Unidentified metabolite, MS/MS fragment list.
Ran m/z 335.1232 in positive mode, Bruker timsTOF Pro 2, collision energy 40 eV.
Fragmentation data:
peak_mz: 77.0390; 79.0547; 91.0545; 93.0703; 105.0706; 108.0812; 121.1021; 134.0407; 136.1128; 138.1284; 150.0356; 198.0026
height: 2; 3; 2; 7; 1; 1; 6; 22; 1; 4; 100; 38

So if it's [M+H]+, the molecule itself is 335.1232 - 1.0073 = 334.1159 Da.
Mass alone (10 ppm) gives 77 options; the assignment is C17H19FN2O2S, error +2.4 ppm, RDBE 9.
Interpretation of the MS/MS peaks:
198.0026 C8H5FNO2S+, loss of C9H15N
138.1284 C9H16N+, loss of C8H4FNO2S
134.0407 C8H5FN+, loss of C9H15NO2S
93.0703 C7H9+, loss of C10H11FN2O2S
79.0547 C6H7+, loss of C11H13FN2O2S
Bond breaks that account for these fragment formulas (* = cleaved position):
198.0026 *S(=O)(=O)c1c[nH]c2cccc(F)c12
138.1284 *N1CC2(CCC2)C1C1CC1
134.0407 *c1c[nH]c2cccc(F)c12
This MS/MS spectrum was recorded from O=S(=O)(c1c[nH]c2cccc(F)c12)N1CC2(CCC2)C1C1CC1, which has the formula C17H19FN2O2S.
No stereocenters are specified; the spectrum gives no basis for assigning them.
